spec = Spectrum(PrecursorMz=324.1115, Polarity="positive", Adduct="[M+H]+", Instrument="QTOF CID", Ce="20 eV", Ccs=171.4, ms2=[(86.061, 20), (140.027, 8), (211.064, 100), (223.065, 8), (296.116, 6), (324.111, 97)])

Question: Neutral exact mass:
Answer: 323.1037
Question: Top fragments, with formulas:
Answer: 223.065 C11H12ClN2O+; 211.064 C10H12ClN2O+; 86.061 C4H8NO+
Question: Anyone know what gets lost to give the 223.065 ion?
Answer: C4H7NO2
Question: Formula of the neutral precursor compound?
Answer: C15H18ClN3O3
Question: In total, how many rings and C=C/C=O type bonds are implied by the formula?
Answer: 8
Question: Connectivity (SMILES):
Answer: O=C(NC1CCN(c2ccccc2Cl)C1=O)C1CNCCO1
